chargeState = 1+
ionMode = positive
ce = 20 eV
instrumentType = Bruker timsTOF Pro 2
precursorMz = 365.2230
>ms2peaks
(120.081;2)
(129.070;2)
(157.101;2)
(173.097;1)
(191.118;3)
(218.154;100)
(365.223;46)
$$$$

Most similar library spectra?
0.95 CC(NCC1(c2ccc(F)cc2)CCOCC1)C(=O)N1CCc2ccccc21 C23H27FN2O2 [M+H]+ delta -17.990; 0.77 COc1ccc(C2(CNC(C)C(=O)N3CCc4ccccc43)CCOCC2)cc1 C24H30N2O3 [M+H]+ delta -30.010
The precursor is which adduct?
[M+H]+
Possible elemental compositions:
C23H28N2O2 (+1.8 ppm), C18H28F4N2O (+5.3 ppm), C18H34FO4P (-5.9 ppm), C20H29F5 (-8.8 ppm), C11H25F5N8 (+9.6 ppm); 35 CHNOPSFCl formulas within 10 ppm
Predicted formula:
C23H28N2O2
Label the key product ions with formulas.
218.154 C14H20NO+
Determine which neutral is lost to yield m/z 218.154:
C9H9NO
SMILES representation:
CC(NCC1(c2ccccc2)CCOCC1)C(=O)N1CCc2ccccc21
Structure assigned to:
1-(2,3-dihydro-1H-indol-1-yl)-2-{[(4-phenyloxan-4-yl)methyl]amino}propan-1-one
